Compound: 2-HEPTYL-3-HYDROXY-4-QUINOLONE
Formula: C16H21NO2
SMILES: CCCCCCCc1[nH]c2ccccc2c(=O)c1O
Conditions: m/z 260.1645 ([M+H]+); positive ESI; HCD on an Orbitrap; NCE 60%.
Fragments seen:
strong (>30%): 175.0627 [C10H9NO2+]
medium (5-30%): 260.1644 [C16H22NO2+] 188.0705 [C11H10NO2+] 147.0677 [C9H9NO+] 146.0599 [C9H8NO+]
weak (<5%): 189.0783 [C11H11NO2+] 176.0705 [C10H10NO2+] 133.0520 [C8H7NO+] 130.0650 [C9H8N+]
